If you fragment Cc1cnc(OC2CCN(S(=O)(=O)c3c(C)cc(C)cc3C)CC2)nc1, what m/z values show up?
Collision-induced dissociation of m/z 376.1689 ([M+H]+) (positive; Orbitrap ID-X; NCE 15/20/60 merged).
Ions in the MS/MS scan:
119.0852;100 [C9H11+], 266.1207;97 [C14H20NO2S+], 111.0551;21 [C5H7N2O+], 183.0477;20 [C9H11O2S+], 212.0742;16 [C10H14NO2S+], 91.0539;14, 137.0959;13, 82.0649;12 [C5H8N+]
